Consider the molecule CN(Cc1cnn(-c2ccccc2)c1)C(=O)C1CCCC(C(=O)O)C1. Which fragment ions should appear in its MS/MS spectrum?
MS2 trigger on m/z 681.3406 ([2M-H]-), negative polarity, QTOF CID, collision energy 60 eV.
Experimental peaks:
140.1087; 13 C8H14NO-
143.0595; 2 C9H7N2-
153.0579; 2
184.0984; 10 C9H14NO3-
340.1657; 100 C19H22N3O3-
CCS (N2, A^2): 256.8
